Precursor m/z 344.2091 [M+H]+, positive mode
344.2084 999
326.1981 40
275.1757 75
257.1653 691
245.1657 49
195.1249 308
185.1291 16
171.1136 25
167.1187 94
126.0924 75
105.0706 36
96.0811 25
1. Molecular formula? C18H25N5O2
2. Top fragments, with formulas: 275.1757 C16H23N2O2+; 257.1653 C16H21N2O+; 195.1249 C9H15N4O+; 167.1187 C9H15N2O+; 126.0924 C7H12NO+
3. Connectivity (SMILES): Cc1cccc(CNC(=O)CN2CCCC(O)(Cn3ccnn3)C2)c1
4. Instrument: Bruker timsTOF Pro 2
5. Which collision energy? 20 eV
6. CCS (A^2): 188.8
